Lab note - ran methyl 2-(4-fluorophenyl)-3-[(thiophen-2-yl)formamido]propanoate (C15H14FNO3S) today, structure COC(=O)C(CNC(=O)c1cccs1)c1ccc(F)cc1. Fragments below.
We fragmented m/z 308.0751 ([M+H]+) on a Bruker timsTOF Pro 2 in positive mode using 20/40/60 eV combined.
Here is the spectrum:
M/Z	Relative
82.9959	0.033
101.0392	0.020
110.9907	1.000
121.0455	0.066
140.0175	0.035
205.0490	0.023
248.0545	0.204
276.0493	0.110
